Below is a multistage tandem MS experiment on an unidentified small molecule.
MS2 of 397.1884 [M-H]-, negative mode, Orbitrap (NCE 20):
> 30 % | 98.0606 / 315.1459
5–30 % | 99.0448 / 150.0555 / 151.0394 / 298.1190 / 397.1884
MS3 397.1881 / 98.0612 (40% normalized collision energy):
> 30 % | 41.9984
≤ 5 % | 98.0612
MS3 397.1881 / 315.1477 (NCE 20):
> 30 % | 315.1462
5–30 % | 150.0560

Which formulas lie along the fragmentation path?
C21H25N4O4-, minus C16H17N3O3 gives C5H8NO-
C21H25N4O4-, minus C5H6O gives C16H19N4O3-
FORMULA	C21H26N4O4
SMILES	n1nc(C2CCC2)oc1C1CCCCN1C(=O)CNC(=O)c1cccc(OC)c1
